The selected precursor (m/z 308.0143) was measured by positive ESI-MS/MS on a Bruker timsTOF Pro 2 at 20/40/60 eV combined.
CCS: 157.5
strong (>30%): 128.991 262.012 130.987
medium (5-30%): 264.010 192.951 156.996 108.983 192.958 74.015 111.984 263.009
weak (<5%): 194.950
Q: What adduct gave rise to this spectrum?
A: [M+H]+
Q: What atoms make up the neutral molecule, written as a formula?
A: C11H11ClFNO4S
Q: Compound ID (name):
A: 1-(3-chloro-4-fluorobenzenesulfonyl)pyrrolidine-2-carboxylic acid
Q: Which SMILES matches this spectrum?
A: O=C(O)C1CCCN1S(=O)(=O)c1ccc(F)c(Cl)c1
